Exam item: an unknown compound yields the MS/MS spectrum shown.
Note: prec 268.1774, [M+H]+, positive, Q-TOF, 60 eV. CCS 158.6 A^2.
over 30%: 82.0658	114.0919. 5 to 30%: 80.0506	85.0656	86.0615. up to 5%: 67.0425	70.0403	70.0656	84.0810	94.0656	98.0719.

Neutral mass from [M+H]+: 268.1774 - 1.0073 = 267.1701 Da.
Only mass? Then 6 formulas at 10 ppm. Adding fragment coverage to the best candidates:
C9H22FN5O3 -2.0 ppm, 60%
C12H21N5O2 +2.2 ppm, 100%
C10H26N3O3P -3.9 ppm, 58%
C7H22ClN9 +5.4 ppm, 48%
C11H25NO6 +7.2 ppm, 0%
The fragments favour C12H21N5O2 (+2.2 ppm; RDBE 5).
Breaking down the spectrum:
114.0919 C6H12NO+, loss of C6H10N4O
86.0615 C4H8NO+, loss of C8H14N4O
85.0656 C5H9O+, loss of C7H13N5O
82.0658 C5H8N+, loss of C7H14N4O2
80.0506 C5H6N+, loss of C7H16N4O2
Assigned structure CCn1nncc1CN1CCCC1(COC)C(N)=O; molecular formula C12H21N5O2.
